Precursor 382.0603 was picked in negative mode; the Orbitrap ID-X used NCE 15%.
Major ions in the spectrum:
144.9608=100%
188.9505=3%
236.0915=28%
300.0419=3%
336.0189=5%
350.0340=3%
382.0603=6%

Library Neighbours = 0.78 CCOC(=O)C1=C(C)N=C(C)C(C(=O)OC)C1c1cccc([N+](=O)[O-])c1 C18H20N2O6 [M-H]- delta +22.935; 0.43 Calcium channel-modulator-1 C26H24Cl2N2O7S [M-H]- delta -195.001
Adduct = [M-H]-
Formula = C18H19Cl2NO4
Fragments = 336.0189 C16H12Cl2NO3-; 236.0915 C12H14NO4-; 144.9608 C6H3Cl2-
Groups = ester, methoxy, benzene ring, aryl chloride
Name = felodipine
Smiles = CCOC(=O)C1=C(C)NC(C)=C(C(=O)OC)C1c1cccc(Cl)c1Cl
